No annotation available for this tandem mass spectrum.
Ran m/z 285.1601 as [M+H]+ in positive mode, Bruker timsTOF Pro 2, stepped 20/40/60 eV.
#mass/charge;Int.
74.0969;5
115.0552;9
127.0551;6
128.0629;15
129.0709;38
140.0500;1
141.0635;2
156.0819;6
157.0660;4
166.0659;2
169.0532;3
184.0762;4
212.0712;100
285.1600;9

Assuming [M+H]+, what neutral mass results? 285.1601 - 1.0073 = 284.1528 Da.
24 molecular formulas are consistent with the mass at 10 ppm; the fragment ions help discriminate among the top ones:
C17H20N2O2 +1.2 ppm, 99%
C7H18F2N8O2 +2.6 ppm, 90%
C10H17FN8O +6.6 ppm, 96%
Formula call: C17H20N2O2 | +1.2 ppm | RDBE 9
Peak-by-peak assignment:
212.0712 C13H10NO2+, loss of diethylamine (C4H11N)
184.0762 C12H10NO+, loss of C5H11NO
156.0819 C11H10N+, loss of C6H11NO2
74.0969 C4H12N+, loss of C13H9NO2
The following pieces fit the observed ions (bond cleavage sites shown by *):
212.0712 *C(=O)c1cc(-c2ccccc2)c(C)[nH]c1=O
184.0762 *c1cc(-c2ccccc2)c(C)[nH]c1=O
74.0969 *N(CC)CC
Answer: C17H20N2O2, CCN(CC)C(=O)c1cc(-c2ccccc2)c(C)[nH]c1=O
A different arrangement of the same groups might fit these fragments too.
